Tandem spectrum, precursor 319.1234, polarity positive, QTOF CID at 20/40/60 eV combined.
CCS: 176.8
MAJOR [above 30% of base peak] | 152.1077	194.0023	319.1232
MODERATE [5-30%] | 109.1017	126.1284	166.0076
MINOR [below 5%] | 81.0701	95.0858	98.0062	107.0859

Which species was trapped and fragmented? [M+H]+. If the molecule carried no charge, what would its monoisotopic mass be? 318.1150. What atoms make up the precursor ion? C15H19N4O2S+. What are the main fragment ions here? 194.0023 C7H4N3O2S+; 152.1077 C9H14NO+; 126.1284 C8H16N+. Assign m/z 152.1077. C9H14NO+. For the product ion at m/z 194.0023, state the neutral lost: C8H15N. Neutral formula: C15H18N4O2S. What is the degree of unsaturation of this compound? 9. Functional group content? urea; pyrrolidine; furan. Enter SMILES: O=C(Nc1nnc(-c2ccco2)s1)N1CC2CCCCC2C1. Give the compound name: N-[5-(furan-2-yl)-1,3,4-thiadiazol-2-yl]-octahydro-1H-isoindole-2-carboxamide.
